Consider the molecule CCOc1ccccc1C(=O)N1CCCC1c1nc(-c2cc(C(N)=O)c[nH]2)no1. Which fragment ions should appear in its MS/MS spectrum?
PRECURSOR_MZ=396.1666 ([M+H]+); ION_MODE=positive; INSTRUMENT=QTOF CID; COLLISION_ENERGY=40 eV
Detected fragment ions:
77.039   3,
91.055   4,
93.034   3,
93.071   8,
103.054   5,
121.029   63,
121.065   100,
131.050   24,
149.061   84
